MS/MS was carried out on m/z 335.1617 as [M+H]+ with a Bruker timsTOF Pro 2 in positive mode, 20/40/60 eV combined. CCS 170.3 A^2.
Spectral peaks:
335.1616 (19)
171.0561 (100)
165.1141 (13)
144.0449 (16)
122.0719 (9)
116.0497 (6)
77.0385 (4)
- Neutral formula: C18H18N6O
- Which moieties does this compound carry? amide, aniline nitrogen, benzene ring, piperazine, pyrazole
- SMILES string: c1nccnc1N1CCN(C(=O)c2c[nH]nc2-c2ccccc2)CC1
- Annotated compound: 2-[4-(3-phenyl-1H-pyrazole-4-carbonyl)piperazin-1-yl]pyrazine
